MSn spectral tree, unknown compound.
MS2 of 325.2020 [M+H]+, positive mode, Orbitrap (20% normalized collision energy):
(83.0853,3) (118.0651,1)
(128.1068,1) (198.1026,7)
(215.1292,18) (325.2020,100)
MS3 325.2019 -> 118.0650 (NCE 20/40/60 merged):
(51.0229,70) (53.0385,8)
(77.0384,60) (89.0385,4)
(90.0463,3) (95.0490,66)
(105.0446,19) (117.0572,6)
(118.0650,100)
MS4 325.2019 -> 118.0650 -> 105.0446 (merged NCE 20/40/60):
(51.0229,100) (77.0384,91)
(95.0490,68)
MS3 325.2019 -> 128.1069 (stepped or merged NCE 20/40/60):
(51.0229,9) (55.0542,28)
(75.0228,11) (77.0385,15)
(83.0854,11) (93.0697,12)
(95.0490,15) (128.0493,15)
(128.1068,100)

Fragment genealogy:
C19H25N4O+ -(C12H11N3)-> C7H14NO+
formula: C19H24N4O
name: N'-[(3,5-dimethyl-1-phenyl-1H-pyrazol-4-yl)methylene]cyclohexanecarbohydrazide
smiles: Cc1nn(-c2ccccc2)c(C)c1C=NNC(=O)C1CCCCC1
